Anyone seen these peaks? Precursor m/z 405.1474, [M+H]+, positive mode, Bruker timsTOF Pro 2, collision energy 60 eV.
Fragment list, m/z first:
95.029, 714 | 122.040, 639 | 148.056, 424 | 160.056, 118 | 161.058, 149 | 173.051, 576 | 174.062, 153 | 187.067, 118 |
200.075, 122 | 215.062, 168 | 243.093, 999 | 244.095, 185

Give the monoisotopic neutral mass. 404.1397
List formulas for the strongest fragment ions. 243.093 C14H12FN2O+, 173.051 C10H6FN2+, 95.029 C6H4F+
Empirical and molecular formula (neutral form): C21H17FN6O2
Translate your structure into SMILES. c1(-n2cnnn2)ccc(OC(=O)c2nn(-c3ccc(F)cc3)c3c2CCCC3)cc1
